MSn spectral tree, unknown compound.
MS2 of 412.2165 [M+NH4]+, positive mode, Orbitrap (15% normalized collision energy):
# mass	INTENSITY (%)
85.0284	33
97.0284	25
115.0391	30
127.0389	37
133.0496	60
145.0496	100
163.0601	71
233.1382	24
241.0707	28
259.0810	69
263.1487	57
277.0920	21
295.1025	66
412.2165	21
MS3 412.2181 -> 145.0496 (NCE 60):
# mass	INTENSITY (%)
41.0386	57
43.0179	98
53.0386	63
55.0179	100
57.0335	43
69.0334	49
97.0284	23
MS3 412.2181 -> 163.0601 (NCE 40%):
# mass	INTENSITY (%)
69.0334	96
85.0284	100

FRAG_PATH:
C17H34NO10+ -(C11H25NO6)-> C6H9O4+
C17H34NO10+ -(C11H23NO5)-> C6H11O5+
Assigned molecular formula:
C17H30O10
Molecule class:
Fatty acyl glycosides
Name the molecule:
(Z)-3-Hexenylvicianoside
Molecular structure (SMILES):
CCC=CCCOC1OC(COC2OCC(O)C(O)C2O)C(O)C(O)C1O
